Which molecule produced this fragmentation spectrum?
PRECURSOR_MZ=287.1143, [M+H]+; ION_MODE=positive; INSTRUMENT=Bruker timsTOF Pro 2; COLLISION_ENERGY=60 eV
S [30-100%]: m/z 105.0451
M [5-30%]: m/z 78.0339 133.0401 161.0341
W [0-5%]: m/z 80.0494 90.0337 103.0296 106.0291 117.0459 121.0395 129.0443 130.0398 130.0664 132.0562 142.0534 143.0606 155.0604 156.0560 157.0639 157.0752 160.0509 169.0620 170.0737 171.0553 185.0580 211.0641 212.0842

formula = C14H14N4O3
smiles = COCC1(c2noc(-c3cccc4[nH]c(=O)[nH]c34)n2)CC1
